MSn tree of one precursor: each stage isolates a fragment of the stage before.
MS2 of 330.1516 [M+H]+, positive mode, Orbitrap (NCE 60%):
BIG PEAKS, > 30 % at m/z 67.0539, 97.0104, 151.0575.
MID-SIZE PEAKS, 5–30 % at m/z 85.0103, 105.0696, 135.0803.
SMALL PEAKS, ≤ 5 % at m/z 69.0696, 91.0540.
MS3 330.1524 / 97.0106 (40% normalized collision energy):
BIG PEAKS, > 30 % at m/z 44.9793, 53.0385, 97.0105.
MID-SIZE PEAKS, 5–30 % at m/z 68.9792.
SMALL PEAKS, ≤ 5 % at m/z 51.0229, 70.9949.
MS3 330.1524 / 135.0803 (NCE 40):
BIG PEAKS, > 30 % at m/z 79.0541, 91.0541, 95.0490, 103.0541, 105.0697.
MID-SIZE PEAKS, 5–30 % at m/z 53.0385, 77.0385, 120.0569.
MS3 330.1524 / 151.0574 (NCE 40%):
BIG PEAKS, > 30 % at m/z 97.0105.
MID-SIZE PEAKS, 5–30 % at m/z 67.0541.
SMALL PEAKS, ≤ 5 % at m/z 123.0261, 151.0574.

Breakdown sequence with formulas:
C19H24NO2S+, minus C14H19NO2 gives C5H5S+
C19H24NO2S+, minus C10H13NOS gives C9H11O+
C19H24NO2S+, minus C10H13NO2 gives C9H11S+
Candidate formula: C19H23NO2S
Structure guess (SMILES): COc1cccc(CCNC(=O)C2(c3cccs3)CCCC2)c1
